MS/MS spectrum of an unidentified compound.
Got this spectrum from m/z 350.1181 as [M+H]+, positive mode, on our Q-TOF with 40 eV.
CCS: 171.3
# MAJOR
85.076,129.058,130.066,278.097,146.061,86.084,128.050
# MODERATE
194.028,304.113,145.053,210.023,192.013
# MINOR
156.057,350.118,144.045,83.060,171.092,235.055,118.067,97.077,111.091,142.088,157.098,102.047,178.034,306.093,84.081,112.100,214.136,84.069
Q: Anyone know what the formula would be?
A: C16H19N3O4S
Q: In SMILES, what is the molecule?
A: CC(O)C(=O)N1CCN(S(=O)(=O)c2cccc3cnccc23)CC1
